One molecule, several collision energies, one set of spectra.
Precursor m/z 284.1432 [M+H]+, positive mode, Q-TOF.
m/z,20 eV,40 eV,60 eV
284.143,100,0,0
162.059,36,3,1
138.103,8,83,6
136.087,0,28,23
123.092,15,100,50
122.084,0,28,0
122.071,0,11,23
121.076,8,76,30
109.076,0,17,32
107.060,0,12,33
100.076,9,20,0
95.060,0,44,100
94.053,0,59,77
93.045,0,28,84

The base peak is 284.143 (C13H22N3O2S+) when the collision energy is low and 95.060 (C5H7N2+) when it is high.
- Composition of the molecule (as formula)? C13H21N3O2S
- Resolved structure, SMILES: CCn1cc(C2CS(=O)CCN2C(=O)C(C)C)cn1
